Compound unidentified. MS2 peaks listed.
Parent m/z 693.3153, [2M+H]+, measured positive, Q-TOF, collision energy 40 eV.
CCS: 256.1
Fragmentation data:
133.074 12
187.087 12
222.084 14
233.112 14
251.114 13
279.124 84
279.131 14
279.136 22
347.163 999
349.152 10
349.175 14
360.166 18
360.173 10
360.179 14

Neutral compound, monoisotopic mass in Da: 346.1542. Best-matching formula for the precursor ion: C38H37N12O2+. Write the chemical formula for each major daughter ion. 347.163 C19H19N6O+; 279.124 C16H15N4O+. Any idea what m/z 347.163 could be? C19H19N6O+. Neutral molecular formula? C19H18N6O. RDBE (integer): 14. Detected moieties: amide; benzene ring; imidazole. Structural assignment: CCn1nnc2cc(C(=O)Nc3cccc(Cn4ccnc4)c3)ccc21.
